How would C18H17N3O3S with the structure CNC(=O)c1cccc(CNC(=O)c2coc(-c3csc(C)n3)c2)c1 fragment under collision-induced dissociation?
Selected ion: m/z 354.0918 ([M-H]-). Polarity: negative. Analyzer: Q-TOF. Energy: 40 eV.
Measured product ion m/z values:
#m/z | I(rel)
94.994 | 5
104.049 | 23
118.030 | 5
122.007 | 26
122.989 | 39
132.043 | 7
134.062 | 6
137.007 | 32
161.070 | 17
164.017 | 100
189.066 | 57
189.070 | 9
208.079 | 9
222.053 | 3
Ion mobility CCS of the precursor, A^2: 194.2
